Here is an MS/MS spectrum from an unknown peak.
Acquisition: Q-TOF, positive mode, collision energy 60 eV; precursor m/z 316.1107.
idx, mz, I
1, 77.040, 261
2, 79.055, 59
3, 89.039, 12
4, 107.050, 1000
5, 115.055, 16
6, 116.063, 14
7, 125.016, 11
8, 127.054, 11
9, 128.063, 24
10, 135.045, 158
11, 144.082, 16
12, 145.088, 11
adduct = [M+H]+
formula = C18H18ClNO2
smiles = O=C(O)c1ccc(CN2CCC(c3ccc(Cl)cc3)C2)cc1
